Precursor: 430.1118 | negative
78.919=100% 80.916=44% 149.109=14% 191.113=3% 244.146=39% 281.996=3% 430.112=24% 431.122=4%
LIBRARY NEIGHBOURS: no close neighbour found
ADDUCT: [M-H]-
NEUTRAL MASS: 431.1208
FORMULA: C21H26BrN3O2
FRAGMENTS: 244.146 C14H18N3O-; 149.109 C9H13N2-; 78.919 Br-
RDBE: 10
SMILES: CCN(CC)c1ccc(C(=O)NC2(c3cccc(Br)c3)CCOCC2)cn1
INSTRUMENT: Bruker timsTOF Pro 2
COLLISION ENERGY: 40 eV
CCS: 205.6
